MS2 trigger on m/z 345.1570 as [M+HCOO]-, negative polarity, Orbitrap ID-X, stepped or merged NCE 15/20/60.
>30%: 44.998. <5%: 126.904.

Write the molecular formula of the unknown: C16H20N4O2
Q: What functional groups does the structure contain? urea, benzene ring
Give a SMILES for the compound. Cc1ccc(NC(=O)NCCCn2ncccc2=O)c(C)c1
